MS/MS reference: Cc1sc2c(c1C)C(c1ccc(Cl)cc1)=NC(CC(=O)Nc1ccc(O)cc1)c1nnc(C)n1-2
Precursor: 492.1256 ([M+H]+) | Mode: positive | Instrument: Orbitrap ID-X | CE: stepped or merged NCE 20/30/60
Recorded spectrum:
Product m/z	relative abundance	Annotation
383.0731	100	C19H16ClN4OS+
341.0620	61	C17H14ClN4S+
218.0749	54	C11H12N3S+
238.0561	47
273.0250	30
492.1254	28	C25H23ClN5O2S+
289.0560	18	C15H14ClN2S+
291.0354	14
246.0695	11	C12H12N3OS+
204.0592	10	C10H10N3S+
314.0512	10	C16H13ClN3S+
274.0448	10	C15H13ClNS+
138.9945	8
177.0483	8	C9H9N2S+
300.0345	7
355.0762	7
